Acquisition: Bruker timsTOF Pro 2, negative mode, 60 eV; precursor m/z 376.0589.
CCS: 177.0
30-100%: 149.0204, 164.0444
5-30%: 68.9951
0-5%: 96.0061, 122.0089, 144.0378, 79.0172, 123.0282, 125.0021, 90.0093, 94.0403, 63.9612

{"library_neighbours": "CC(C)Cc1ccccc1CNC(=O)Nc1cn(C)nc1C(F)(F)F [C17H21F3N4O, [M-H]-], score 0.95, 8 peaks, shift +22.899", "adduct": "[M-H]-", "neutral_mass": "377.0657", "formula": "C14H14F3N3O4S", "precursor_ion": "C14H13F3N3O4S-", "name": "3,4-dimethyl-5-{[1-methyl-3-(trifluoromethyl)-1H-pyrazol-4-yl]sulfamoyl}benzoic acid", "smiles": "Cc1cc(C(=O)O)cc(S(=O)(=O)Nc2cn(C)nc2C(F)(F)F)c1C"}
